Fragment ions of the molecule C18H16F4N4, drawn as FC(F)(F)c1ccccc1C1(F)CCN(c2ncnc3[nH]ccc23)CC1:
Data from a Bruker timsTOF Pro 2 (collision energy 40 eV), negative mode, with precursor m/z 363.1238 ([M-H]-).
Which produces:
**Tall (over 30%)** 145.052 [C7H5N4-], 343.118 [C18H14F3N4-]
**Medium (5 to 30%)** 132.043
**Short (up to 5%)** 133.054 [C6H5N4-], 183.067 [C10H7N4-], 246.088, 283.094, 283.097, 363.123 [C18H15F4N4-]
Ion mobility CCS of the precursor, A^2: 180.7
